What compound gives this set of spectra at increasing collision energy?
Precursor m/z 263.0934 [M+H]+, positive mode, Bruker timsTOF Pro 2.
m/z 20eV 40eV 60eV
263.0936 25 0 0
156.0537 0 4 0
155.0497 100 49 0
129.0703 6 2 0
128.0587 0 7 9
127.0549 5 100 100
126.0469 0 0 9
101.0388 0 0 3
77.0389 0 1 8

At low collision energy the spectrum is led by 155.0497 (C11H7O+); at high energy, 127.0549 (C10H7+) takes over.
Fragments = 155.0497 C11H7O+, 127.0549 C10H7+
Formula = C15H10N4O
Smiles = N#Cc1cnn(C(=O)c2ccc3ccccc3c2)c1N
